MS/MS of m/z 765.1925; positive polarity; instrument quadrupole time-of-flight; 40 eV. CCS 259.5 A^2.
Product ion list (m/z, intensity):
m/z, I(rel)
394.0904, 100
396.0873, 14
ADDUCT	[2M+Na]+
FORMULA	C17H17ClF3N3O
PRECURSOR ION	C34H34Cl2F6N6NaO2+
